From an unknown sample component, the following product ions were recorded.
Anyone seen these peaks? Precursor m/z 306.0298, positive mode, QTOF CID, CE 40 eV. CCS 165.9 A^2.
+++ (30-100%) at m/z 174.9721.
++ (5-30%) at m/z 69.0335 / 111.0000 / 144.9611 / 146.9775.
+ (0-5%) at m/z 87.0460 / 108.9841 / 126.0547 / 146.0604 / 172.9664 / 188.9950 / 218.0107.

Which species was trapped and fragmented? [M+H]+. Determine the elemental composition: C12H13Cl2NO4. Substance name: 3-[2-(2,4-dichlorophenoxy)acetamido]butanoic acid. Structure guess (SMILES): CC(CC(=O)O)NC(=O)COc1ccc(Cl)cc1Cl.
